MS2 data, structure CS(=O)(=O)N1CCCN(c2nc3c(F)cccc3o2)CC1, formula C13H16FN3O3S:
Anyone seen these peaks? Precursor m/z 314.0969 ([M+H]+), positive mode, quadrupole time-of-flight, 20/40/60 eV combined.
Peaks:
strong (>30%): 314.0989 [C13H17FN3O3S+]
medium (5-30%): 151.0434 152.0413 164.0509 [C9H7FNO+] 165.0482 167.0620 [C8H8FN2O+] 177.0828 [C10H10FN2+] 179.0620 [C9H8FN2O+]
